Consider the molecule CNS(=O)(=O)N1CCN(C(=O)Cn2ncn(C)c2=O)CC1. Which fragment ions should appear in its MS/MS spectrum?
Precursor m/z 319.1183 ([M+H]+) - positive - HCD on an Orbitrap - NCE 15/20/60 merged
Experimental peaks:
productMz=55.0289, intensity=0.13;
productMz=87.0914, intensity=0.12;
productMz=112.0503, intensity=0.53;
productMz=140.0454, intensity=0.03;
productMz=180.9842, intensity=0.03;
productMz=226.1299, intensity=1.00;
productMz=319.1182, intensity=0.11
